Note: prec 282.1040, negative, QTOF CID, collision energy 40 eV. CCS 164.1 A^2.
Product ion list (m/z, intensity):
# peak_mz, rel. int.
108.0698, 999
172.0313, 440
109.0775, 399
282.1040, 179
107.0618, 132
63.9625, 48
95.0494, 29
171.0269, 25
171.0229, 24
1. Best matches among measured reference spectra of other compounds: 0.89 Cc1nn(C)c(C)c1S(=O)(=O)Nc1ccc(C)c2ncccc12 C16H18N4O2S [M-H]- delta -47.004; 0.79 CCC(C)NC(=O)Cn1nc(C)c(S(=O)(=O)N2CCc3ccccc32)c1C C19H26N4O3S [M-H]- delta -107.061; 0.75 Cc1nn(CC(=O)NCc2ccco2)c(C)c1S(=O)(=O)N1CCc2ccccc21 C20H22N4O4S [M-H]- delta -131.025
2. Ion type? [M-H]-
3. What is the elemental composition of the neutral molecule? C11H17N5O2S
4. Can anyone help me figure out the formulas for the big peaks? 109.0775 C6H9N2-, 108.0698 C6H8N2-, 107.0618 C6H7N2-, 63.9625 O2S-
5. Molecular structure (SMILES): Cc1cc(NS(=O)(=O)c2c(C)nn(C)c2C)n(C)n1
